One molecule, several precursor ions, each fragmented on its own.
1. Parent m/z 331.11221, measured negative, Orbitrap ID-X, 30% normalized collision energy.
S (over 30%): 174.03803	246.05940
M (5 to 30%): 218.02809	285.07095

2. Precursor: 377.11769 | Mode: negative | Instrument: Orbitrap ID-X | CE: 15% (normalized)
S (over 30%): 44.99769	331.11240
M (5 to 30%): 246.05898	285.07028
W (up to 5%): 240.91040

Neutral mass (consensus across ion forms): 332.1195 from 331.11221 as [M-H]-; 332.1195 from 377.11769 as [M+HCOO]-
{"formula": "C17H20N2O3S", "fragments": "from the [M+HCOO]- precursor, 331.11240 C17H19N2O3S-, 285.07028 C15H13N2O2S-, 246.05898 C13H12NO2S-, 44.99769 CHO2-", "smiles": "CCCNC(=O)Nc1cc(-c2ccccc2)sc1C(=O)OCC"}
